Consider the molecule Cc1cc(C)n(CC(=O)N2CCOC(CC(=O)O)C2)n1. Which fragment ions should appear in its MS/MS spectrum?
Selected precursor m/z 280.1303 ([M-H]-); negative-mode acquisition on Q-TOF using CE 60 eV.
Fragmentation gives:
81.022; 14 = C4H3NO-
95.061; 52 = C5H7N2-
107.061; 100 = C6H7N2-
109.077; 14 = C6H9N2-
